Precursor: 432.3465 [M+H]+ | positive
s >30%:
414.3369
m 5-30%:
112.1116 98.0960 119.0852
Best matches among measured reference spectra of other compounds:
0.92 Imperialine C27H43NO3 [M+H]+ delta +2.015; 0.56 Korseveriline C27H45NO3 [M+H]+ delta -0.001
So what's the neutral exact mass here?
431.3399
Deduce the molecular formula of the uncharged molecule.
C27H45NO3
Fragment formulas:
414.3369 C27H44NO2+; 119.0852 C9H11+; 112.1116 C7H14N+; 98.0960 C6H12N+
How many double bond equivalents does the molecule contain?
6
So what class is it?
Lipids and lipid-like molecules > Steroids and steroid derivatives > Steroidal alkaloids
What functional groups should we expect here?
alcohol; tertiary amine; piperidine
Structure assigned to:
Peimine
Propose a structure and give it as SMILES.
C1CC2C(CC3C2CC(O)C2CC(O)CCC23C)C2CN3CC(C)CCC3C(C)(O)C12
Instrument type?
Orbitrap ID-X
Which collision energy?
NCE 60
